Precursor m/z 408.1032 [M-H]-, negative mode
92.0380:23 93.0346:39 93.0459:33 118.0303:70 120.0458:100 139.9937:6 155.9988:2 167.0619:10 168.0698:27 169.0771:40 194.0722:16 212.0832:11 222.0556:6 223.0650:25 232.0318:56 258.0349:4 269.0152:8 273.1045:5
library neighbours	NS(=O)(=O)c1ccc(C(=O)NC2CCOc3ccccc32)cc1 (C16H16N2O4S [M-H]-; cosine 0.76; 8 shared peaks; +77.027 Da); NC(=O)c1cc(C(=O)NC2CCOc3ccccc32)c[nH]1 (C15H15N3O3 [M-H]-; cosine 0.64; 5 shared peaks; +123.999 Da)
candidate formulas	C21H16F5NO2 (+0.9 ppm), C21H19N3O4S (+2.1 ppm), C12H23Cl2F2N5O4 (+2.3 ppm), C12H22F3N3O7S (-6.3 ppm), C24H21ClFNS (+9.2 ppm); 185 CHNOPSFCl formulas within 10 ppm
formula	C21H19N3O4S
smiles	O=C(NC1CCOc2ccccc21)c1ccc(S(=O)(=O)Nc2ccncc2)cc1
instrument	Bruker timsTOF Pro 2
collision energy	60 eV
ccs	206.4
